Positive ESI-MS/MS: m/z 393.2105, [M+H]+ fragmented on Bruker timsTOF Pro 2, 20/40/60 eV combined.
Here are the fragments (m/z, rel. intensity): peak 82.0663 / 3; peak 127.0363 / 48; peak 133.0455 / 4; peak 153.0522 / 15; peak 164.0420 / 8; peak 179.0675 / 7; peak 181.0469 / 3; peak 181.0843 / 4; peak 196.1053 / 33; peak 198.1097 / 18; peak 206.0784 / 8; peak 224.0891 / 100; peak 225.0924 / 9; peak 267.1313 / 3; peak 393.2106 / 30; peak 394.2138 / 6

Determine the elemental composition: C20H26F2N4O2. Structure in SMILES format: CC(NC(=O)N1CCCC(c2ccc(F)c(F)c2)C1)c1nc(C(C)(C)C)no1.
